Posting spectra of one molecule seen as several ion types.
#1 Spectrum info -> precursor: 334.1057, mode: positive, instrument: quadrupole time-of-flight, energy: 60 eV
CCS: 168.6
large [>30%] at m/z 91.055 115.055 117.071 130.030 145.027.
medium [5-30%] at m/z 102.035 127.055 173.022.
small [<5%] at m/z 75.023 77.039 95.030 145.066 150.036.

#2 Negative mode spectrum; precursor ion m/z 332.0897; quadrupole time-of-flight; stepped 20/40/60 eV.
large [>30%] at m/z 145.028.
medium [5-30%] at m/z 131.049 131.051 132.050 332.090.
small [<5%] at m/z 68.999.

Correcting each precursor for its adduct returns 333.0984 from 334.1057 as [M+H]+; 333.0970 from 332.0897 as [M-H]-.
Molecular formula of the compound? C18H14F3NO2. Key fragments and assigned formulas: from the [M-H]- precursor, 145.028 C7H4F3-, 131.049 C9H7O-. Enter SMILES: O=C(NCCc1cc2ccccc2o1)c1ccccc1C(F)(F)F.
